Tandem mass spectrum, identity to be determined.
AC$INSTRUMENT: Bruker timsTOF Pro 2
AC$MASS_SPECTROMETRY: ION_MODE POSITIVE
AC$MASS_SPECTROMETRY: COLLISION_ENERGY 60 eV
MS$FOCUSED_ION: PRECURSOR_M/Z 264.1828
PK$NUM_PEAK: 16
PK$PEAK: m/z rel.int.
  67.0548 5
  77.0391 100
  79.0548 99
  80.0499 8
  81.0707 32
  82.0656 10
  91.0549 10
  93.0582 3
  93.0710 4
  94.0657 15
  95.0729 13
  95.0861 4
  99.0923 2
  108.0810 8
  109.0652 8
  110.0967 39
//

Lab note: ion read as [M+H]+, so M = 264.1828 - 1.0073 = 263.1755 Da.
Against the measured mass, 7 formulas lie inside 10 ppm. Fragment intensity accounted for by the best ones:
C10H22FN5O2 -0.9 ppm, 34%
C11H26N3O2P -2.8 ppm, 30%
C13H21N5O +3.5 ppm, 100%
C10H25N5OS -9.3 ppm, 29%
Assigned: C13H21N5O; ppm error +3.5; rings + double bonds 6.
Fragments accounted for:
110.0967 C7H12N+, loss of C6H10N4O
95.0729 C6H9N+, loss of C7H13N4O
94.0657 C6H8N+, loss of C7H14N4O
91.0549 C7H7+, loss of C6H15N5O
81.0707 C6H9+, loss of C7H13N5O
79.0548 C6H7+, loss of C7H15N5O
77.0391 C6H5+, loss of C7H17N5O
Correct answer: CCn1cc(CNC(=O)C2NCC23CCCC3)nn1 with formula C13H21N5O
